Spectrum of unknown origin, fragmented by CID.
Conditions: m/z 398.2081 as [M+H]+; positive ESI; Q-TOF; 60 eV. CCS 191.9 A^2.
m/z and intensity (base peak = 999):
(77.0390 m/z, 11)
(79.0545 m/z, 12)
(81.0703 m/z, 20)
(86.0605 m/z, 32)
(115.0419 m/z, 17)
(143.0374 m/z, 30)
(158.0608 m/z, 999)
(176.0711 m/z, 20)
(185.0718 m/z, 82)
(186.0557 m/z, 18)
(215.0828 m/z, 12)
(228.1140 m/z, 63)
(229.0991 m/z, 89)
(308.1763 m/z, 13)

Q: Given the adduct [M+H]+, what is the neutral mass? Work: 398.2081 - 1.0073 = 397.2008 Da.
Within 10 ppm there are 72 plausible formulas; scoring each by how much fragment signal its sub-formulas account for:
C15H27N9O2S 0.0 ppm, 100%
C22H27N3O4 +1.7 ppm, 100%
C16H28N7O3P +4.3 ppm, 100%
C20H24FN7O -4.6 ppm, 100%
C15H24FN9O3 +5.6 ppm, 100%
Rather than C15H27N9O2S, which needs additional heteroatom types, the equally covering C22H27N3O4 is selected (+1.7 ppm, RDBE 11).
MS2 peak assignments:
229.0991 C13H13N2O2+, loss of C9H15NO2
228.1140 C13H14N3O+, loss of C9H14O3
185.0718 C11H9N2O+, loss of C11H19NO3
158.0608 C10H8NO+, loss of C12H20N2O3
143.0374 C9H5NO+, loss of C13H23N2O3
86.0605 C4H8NO+, loss of C18H20N2O3
Record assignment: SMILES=COc1ccc2nc(C(=O)N3CCN(C(C)=O)C4(CCOCC4)CC3)ccc2c1; formula=C22H27N3O4
